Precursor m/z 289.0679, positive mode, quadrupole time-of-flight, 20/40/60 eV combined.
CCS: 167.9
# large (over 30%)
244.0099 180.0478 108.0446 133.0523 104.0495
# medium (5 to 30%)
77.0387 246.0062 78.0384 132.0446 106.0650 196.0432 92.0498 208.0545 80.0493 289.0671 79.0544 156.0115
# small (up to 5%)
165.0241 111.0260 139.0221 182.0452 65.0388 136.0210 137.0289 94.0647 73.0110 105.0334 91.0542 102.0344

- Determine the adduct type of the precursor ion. [M+H]+
- Give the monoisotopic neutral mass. 288.0602
- Looking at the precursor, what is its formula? C11H17N2O3S2+
- For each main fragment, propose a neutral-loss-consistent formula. 244.0099 C9H10NO3S2+, 180.0478 C9H10NOS+, 133.0523 C8H7NO+
- Propose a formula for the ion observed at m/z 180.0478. C9H10NOS+
- Which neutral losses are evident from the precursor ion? C2H7N (dimethylamine or ethylamine) to 244.0099
- Diagnostic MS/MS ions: 77.0387 = phenyl
- Based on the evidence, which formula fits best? C11H16N2O3S2
- What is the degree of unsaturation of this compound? 5
- Which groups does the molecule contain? amide; sulfonamide; thioether; benzene ring
- Assigned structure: CSCC(=O)Nc1ccc(S(=O)(=O)N(C)C)cc1
- Can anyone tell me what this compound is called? N-[4-(dimethylsulfamoyl)phenyl]-2-(methylsulfanyl)acetamide
